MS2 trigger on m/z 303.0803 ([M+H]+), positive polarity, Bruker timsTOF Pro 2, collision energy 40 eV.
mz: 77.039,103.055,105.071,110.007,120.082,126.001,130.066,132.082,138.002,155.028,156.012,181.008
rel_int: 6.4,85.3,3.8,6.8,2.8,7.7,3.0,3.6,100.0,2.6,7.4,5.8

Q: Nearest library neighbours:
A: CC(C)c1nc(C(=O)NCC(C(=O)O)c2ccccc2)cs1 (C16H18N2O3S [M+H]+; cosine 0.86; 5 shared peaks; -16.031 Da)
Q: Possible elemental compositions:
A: C9H13F3N2O6 (+1.5 ppm), C15H14N2O3S (+1.7 ppm), C9H17Cl2FN4O2 (+5.8 ppm); 59 CHNOPSFCl formulas within 10 ppm
Q: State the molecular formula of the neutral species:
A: C15H14N2O3S
Q: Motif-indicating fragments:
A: 77.039 = phenyl
Q: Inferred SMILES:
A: O=C(O)c1csc(CCNC(=O)C2Cc3ccccc32)n1
